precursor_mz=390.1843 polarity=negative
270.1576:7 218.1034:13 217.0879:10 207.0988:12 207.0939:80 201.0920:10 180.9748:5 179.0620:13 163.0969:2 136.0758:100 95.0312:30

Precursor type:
[M+HCOO]-
Possible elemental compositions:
C19H24FN3O2 (+2.4 ppm), C9H22F3N9O2 (+3.6 ppm), C19H27N3OS (-4.0 ppm), C18H32ClNOS (-9.3 ppm); 39 CHNOPSFCl formulas within 10 ppm
Which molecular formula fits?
C19H24FN3O2
Ion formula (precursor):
C20H25FN3O4-
Identify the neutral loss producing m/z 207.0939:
C9H13NO3
Which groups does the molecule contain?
lactam, urea, benzene ring, aryl fluoride
What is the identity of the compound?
3-[1-(3-fluorophenyl)cyclobutyl]-1-[1-(2-methylcyclopropyl)-5-oxopyrrolidin-3-yl]urea
Structure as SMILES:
CC1CC1N1CC(NC(=O)NC2(c3cccc(F)c3)CCC2)CC1=O
Instrument:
Bruker timsTOF Pro 2
Collision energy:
40 eV
Collision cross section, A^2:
198.5
